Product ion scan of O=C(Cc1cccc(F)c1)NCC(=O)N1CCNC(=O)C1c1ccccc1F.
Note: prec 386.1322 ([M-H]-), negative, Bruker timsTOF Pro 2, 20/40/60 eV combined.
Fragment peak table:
M, 5-30%: 213.067 [C12H9N2O2-], 233.070, 233.073 [C12H10FN2O2-], 250.101. S, above 30% of base peak: 109.045 [C7H6F-], 135.025 [C8H4FO-], 192.046 [C10H7FNO2-], 207.093.
Ion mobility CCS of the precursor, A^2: 186.2
